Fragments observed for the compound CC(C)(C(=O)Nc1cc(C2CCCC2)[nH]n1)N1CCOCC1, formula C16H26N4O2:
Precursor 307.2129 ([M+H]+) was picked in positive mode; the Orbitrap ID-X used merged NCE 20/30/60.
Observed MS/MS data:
MAJOR: [128.1067 [C7H14NO+]]
MODERATE: [84.0804 [C5H10N+] / 180.1131 [C9H14N3O+] / 307.2133 [C16H27N4O2+]]
MINOR: [152.1180 [C8H14N3+] / 162.1022 [C9H12N3+] / 192.1493 [C11H18N3+] / 202.1336 [C12H16N3+] / 220.1445 [C12H18N3O+]]
